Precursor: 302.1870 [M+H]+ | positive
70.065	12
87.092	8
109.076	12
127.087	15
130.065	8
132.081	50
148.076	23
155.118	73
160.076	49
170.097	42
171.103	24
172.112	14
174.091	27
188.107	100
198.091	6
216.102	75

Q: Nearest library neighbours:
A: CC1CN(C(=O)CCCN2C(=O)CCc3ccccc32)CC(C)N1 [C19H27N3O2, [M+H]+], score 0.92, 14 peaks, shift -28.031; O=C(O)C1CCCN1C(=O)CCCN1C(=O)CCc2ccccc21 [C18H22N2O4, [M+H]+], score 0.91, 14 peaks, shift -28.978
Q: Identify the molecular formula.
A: C17H23N3O2
Q: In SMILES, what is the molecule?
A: NC1CCN(C(=O)CCCN2C(=O)CCc3ccccc32)C1
Q: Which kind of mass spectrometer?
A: Bruker timsTOF Pro 2
Q: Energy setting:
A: 40 eV
Q: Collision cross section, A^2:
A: 171.8
